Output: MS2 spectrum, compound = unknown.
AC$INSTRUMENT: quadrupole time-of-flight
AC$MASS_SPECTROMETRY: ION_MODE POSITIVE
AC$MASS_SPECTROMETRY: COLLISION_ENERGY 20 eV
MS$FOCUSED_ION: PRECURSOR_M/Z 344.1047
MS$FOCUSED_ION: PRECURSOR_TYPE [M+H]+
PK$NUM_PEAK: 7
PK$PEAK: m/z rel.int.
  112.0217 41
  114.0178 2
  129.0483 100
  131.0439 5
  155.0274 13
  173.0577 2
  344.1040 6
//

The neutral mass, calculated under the [M+H]+ assumption, is 344.1047 - 1.0073 = 343.0974 Da.
Accurate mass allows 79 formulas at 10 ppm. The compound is C15H16F3N3OS (+2.3 ppm, 8 rings plus double bonds).
Annotated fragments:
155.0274 C6H7N2OS+, loss of C9H10F3N
129.0483 C5H9N2S+, loss of C10H8F3NO
112.0217 C5H6NS+, loss of C10H11F3N2O
Annotated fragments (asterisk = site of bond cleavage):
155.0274 *C(=O)NCc1csc(C)n1
129.0483 *NCc1csc(C)n1
112.0217 *Cc1csc(C)n1
This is 3-[(2-methyl-1,3-thiazol-4-yl)methyl]-1-{1-[2-(trifluoromethyl)phenyl]ethyl}urea (C15H16F3N3OS): Cc1nc(CNC(=O)NC(C)c2ccccc2C(F)(F)F)cs1
